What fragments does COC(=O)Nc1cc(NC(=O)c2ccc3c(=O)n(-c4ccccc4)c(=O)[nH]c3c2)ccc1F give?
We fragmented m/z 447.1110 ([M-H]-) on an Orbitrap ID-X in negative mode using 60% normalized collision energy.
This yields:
253.0419(1000) | 237.0664(126) <C14H9N2O2-> | 233.0354(136) | 177.0102(85) <C8H2FN2O2->
157.0040(34) <C8HN2O2-> | 151.0309(167) <C7H4FN2O-> | 149.0463(65) | 118.0294(148) <C7H4NO->
75.0235(200) <C6H3-> | 41.9981(56) <CNO->
